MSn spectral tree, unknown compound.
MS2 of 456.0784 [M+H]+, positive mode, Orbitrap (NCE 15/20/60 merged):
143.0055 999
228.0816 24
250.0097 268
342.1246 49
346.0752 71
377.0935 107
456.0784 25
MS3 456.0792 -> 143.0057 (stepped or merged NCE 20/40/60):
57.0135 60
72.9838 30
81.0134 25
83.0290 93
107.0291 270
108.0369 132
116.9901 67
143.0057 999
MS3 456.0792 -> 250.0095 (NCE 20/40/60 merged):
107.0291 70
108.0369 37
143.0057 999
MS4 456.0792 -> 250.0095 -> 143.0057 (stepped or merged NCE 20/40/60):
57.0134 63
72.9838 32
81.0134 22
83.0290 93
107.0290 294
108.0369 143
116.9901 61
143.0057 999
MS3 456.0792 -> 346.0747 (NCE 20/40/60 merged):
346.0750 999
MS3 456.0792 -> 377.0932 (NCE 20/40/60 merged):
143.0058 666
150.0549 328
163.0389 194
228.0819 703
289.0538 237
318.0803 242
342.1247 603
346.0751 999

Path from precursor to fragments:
C19H20ClFN3O5S+ -(C12H15N3O5S)-> C7H5ClF+
C19H20ClFN3O5S+ -(C10H10N2O3)-> C9H10ClFNO2S+ -(C2H5NO2S)-> C7H5ClF+
C19H20ClFN3O5S+ -(CH3O2S)-> C18H17ClFN3O3+
Chemical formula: C19H19ClFN3O5S
Identify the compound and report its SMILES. COc1ccc(OC)c(-c2noc(CN(Cc3c(F)cccc3Cl)S(C)(=O)=O)n2)c1
